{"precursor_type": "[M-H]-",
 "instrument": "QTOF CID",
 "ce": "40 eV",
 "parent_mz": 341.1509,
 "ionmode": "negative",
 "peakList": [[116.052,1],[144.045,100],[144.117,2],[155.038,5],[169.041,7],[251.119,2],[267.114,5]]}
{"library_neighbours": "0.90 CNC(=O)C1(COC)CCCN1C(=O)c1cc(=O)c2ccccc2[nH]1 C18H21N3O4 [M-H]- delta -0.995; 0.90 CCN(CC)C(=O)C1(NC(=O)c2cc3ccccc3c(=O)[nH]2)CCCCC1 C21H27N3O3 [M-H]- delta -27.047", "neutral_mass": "342.1580", "candidate_formulas": "C19H22N2O4 (+0.6 ppm), C17H24F2N2OS (+1.3 ppm), C12H27FN4O2S2 (+6.5 ppm); 58 CHNOPSFCl formulas within 10 ppm", "formula": "C19H22N2O4", "groups": "ester, amide, benzene ring, pyridine", "smiles": "CCOC(=O)C1(NC(=O)c2cc3ccccc3c(=O)[nH]2)CCCCC1"}
